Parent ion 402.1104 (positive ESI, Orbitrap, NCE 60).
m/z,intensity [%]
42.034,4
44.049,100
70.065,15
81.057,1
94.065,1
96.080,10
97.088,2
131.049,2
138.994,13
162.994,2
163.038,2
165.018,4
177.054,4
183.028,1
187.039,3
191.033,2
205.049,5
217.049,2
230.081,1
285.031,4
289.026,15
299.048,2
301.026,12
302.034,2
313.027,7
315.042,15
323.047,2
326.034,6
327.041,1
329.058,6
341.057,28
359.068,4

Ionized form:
[M+H]+
What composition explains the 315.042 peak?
C17H12ClO4+
Neutral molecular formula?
C21H20ClNO5
Which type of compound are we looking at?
Phenylpropanoids and polyketides > Flavonoids > Flavones
Any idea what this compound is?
riviciclib
Proposed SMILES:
CN1CCC(c2c(O)cc(O)c3c(=O)cc(-c4ccccc4Cl)oc23)C1CO
